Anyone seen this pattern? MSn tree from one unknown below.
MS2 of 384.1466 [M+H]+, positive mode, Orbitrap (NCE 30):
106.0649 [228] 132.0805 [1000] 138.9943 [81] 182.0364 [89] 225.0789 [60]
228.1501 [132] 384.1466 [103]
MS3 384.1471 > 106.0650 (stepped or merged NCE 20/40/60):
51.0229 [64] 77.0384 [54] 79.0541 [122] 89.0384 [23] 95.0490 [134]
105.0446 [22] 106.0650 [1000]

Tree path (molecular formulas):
C21H23ClN3O2+ -(C14H15ClN2O2)-> C7H8N+
FORMULA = C21H22ClN3O2
SMILES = O=C1Nc2ccccc2CCC1N1CCN(C(=O)c2cccc(Cl)c2)CC1
